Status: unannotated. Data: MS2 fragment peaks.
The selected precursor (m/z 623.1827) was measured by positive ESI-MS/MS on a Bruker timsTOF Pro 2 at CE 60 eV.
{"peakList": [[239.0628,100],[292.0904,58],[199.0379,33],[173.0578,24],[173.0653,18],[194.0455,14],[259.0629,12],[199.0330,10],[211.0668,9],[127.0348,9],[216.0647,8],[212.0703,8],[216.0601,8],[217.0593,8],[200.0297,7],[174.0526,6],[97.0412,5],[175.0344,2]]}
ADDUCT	[2M+H]+
NEUTRAL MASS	311.0882
PRECURSOR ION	C28H25F6N6O4+
FRAGMENTS	239.0628 C11H9F2N2O2+; 212.0703 C13H10NO2+; 174.0526 C8H7F3N+; 127.0348 C7H5F2+
FORMULA	C14H12F3N3O2
RDBE	9
GROUPS	imide; nitrile; urea; benzene ring; trifluoromethyl
SMILES	N#CCCN1C(=O)CC(c2ccc(C(F)(F)F)cc2)NC1=O
